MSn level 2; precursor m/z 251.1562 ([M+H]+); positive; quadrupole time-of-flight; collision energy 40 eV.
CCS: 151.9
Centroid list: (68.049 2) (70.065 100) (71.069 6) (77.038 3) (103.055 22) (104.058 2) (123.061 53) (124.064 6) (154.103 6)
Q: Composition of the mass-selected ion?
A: C14H20FN2O+
Q: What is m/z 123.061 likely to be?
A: C8H8F+
Q: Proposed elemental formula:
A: C14H19FN2O
Q: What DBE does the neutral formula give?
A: 6
Q: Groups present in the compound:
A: amide, secondary amine, benzene ring, pyrrolidine, aryl fluoride
Q: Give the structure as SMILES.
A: CN(CCc1ccccc1F)C(=O)C1CCCN1
